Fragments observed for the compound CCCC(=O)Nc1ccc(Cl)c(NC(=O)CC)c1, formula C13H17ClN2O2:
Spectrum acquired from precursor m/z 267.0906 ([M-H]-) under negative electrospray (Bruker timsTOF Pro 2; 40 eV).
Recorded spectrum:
(104.0374,74) [C6H4N2-] (105.0458,6) [C6H5N2-] (132.0322,100) [C7H4N2O-] (141.0209,96) [C6H6ClN2-] (146.0490,24) [C8H6N2O-] (146.0514,9) (161.0715,97) [C9H9N2O-] (173.0340,23) [C9H5N2O2-] (175.0852,7) (175.0887,39) (211.0615,6)
